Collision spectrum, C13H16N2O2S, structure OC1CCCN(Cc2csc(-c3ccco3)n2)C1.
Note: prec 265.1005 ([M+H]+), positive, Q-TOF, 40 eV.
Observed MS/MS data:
mass=70.995, height=34
mass=94.029, height=6
mass=109.011, height=3
mass=114.091, height=6
mass=136.022, height=7
mass=164.017, height=100
mass=166.014, height=6
CCS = 158.8
